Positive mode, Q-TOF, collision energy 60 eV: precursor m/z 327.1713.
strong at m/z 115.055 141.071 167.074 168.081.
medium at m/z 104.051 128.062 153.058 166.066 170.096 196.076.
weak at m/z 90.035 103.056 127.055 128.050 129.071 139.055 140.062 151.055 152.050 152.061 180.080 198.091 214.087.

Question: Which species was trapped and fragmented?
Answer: [M+H]+
Question: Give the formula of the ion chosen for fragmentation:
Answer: C19H23N2O3+
Question: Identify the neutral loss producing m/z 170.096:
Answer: C7H11NO3
Question: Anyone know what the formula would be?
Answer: C19H22N2O3
Question: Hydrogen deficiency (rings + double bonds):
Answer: 10
Question: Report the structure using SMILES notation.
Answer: COC1CC(CO)N(C(=O)c2ccc(-c3ccccc3)nc2C)C1
